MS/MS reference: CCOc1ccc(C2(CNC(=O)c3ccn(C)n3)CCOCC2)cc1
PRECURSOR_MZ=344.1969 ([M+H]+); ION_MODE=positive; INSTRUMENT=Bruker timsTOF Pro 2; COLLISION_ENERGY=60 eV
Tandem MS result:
- MAJOR [>30%]: 107.0496 [C7H7O+]	109.0400 [C5H5N2O+]
- MODERATE [5-30%]: 77.0392 [C6H5+]	91.0547 [C7H7+]	115.0545 [C9H7+]	117.0703 [C9H9+]	127.0545 [C10H7+]	131.0493 [C9H7O+]	132.0573 [C7H6N3+]	144.0577 [C8H6N3+]	145.0651 [C10H9O+]
- MINOR [<5%]: 79.0548 [C6H7+]	103.0539 [C8H7+]	105.0704 [C8H9+]	129.0692 [C10H9+]	130.0781 [C10H10+]	135.0812 [C9H11O+]	147.0800 [C10H11O+]	157.0650 [C11H9O+]	158.0733 [C9H8N3+]
CCS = 186.7
